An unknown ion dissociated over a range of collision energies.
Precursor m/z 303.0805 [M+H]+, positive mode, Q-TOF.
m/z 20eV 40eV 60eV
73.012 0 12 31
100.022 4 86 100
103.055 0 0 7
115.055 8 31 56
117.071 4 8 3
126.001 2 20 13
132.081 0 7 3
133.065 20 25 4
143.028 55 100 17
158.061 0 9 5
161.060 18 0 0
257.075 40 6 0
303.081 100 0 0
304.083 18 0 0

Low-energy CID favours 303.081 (C15H15N2O3S+), whereas high-energy CID favours 100.022 (C4H6NS+).
Fragments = 257.075 C14H13N2OS+, 161.060 C10H9O2+, 143.028 C5H7N2OS+, 133.065 C9H9O+, 126.001 C5H4NOS+, 115.055 C9H7+, 100.022 C4H6NS+
Formula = C15H14N2O3S
Smiles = c1cccc2c1CCC2(NC(=O)c1scnc1C)C(=O)O
